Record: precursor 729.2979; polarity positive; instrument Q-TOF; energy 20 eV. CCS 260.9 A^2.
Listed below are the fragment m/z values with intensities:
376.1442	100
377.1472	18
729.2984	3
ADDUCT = [2M+Na]+
FORMULA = C20H20FN3O2
